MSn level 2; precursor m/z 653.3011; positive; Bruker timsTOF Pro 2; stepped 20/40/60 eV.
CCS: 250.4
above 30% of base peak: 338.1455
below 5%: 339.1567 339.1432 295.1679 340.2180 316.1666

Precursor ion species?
[2M+Na]+
Which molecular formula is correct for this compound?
C15H20F3N3O
